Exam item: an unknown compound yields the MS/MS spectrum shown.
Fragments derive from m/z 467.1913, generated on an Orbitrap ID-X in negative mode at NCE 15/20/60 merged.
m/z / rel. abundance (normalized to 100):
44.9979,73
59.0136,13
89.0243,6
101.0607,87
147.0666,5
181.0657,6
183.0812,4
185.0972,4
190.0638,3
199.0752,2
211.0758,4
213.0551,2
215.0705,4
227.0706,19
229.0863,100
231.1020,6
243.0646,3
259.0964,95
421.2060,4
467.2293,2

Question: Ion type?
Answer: [M+HCOO]-
Question: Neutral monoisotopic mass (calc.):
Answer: 422.1941
Question: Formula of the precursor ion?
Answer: C23H31O10-
Question: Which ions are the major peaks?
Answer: 259.0964 C15H15O4-, 229.0863 C14H13O3-, 101.0607 C5H9O2-
Question: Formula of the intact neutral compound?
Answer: C22H30O8
Question: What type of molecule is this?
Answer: Lipids and lipid-like molecules > Prenol lipids > Terpene lactones
Question: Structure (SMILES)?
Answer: C=C1C(=O)OC2C=C(CO)CCC=C(CO)C(OC(C)=O)C(OC(=O)C(C)CC)C12
Question: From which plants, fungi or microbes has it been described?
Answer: Acanthospermum hispidum
